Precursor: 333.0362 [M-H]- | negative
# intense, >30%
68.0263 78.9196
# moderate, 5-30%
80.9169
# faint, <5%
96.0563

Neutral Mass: 334.0429
Formula: C14H15BrN4O
Fragments: 78.9196 Br-, 68.0263 C2H2N3-
Smiles: CC(C(=O)NC1(c2ccc(Br)cc2)CC1)n1cncn1
Instrument: Bruker timsTOF Pro 2
Collision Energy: 60 eV
Ccs: 169.7
